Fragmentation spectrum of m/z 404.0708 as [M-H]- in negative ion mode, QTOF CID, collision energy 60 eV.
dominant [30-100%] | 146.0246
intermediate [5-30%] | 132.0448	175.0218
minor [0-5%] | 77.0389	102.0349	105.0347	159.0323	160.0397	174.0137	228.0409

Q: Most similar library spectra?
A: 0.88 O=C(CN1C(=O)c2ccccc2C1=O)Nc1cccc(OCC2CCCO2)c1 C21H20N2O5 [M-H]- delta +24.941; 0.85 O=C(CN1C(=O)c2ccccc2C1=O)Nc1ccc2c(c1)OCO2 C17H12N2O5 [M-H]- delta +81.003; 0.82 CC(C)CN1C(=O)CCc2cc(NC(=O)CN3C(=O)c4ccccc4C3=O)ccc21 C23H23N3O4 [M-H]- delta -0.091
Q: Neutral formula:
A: C21H15N3O4S
Q: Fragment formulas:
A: 146.0246 C8H4NO2-, 132.0448 C8H6NO-, 102.0349 C7H4N-
Q: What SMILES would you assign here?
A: C1Cc2cc(-c3csc(NC(=O)CN4C(=O)c5ccccc5C4=O)n3)ccc2O1
Q: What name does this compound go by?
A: N-[4-(2,3-dihydro-1-benzofuran-5-yl)-1,3-thiazol-2-yl]-2-(1,3-dioxo-2,3-dihydro-1H-isoindol-2-yl)acetamide
